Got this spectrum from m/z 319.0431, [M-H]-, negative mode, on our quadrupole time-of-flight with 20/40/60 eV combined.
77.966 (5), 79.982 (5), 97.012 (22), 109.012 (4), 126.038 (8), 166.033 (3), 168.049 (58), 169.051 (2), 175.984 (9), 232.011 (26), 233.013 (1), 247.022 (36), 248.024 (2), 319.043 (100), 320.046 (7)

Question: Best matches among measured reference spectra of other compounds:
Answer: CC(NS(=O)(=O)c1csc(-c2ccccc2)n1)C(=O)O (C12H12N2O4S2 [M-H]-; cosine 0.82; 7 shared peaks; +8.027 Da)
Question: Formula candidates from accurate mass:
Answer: C11H16N2O5S2 (+1.0 ppm), C19H10ClFN2 (-4.0 ppm), C15H8N6OS (+7.3 ppm), C17H9FN4S (-8.8 ppm), C9H15F2O8P (+9.7 ppm); 94 CHNOPSFCl formulas within 10 ppm
Question: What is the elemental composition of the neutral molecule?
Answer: C11H16N2O5S2
Question: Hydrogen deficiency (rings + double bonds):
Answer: 5
Question: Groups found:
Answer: carboxylic acid; amide; sulfonamide; thiophene
Question: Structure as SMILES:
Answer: C(C)(=O)NCCc1ccc(S(=O)(=O)NC(C)C(=O)O)s1
Question: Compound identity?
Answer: (2S)-2-[5-(2-acetamidoethyl)thiophene-2-sulfonamido]propanoic acid
